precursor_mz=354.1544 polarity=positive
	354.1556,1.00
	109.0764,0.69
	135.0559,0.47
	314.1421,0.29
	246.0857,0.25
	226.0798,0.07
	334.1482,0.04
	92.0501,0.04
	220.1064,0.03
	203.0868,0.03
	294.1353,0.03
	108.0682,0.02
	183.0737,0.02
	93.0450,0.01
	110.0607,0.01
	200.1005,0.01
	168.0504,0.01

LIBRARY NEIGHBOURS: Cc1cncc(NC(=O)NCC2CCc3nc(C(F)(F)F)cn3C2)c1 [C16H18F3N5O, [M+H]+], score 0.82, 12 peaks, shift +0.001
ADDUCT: [M+H]+
CANDIDATE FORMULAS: C16H18F3N5O (+2.2 ppm), C13H24F5NO2S (+6.6 ppm), C13H27N3O4S2 (+8.0 ppm); 54 CHNOPSFCl formulas within 10 ppm
FORMULA: C16H18F3N5O
FRAGMENTS: 314.1421 C16H17FN5O+; 246.0857 C10H11F3N3O+; 226.0798 C10H10F2N3O+; 135.0559 C7H7N2O+; 109.0764 C6H9N2+
SMILES: FC(F)(F)c1cn2c(n1)CCC(CNC(=O)Nc1ccnc(C)c1)C2
NAME: 1-(2-methylpyridin-4-yl)-3-{[2-(trifluoromethyl)-5H,6H,7H,8H-imidazo[1,2-a]pyridin-6-yl]methyl}urea
INSTRUMENT: Bruker timsTOF Pro 2
COLLISION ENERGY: stepped 20/40/60 eV
CCS: 175.8
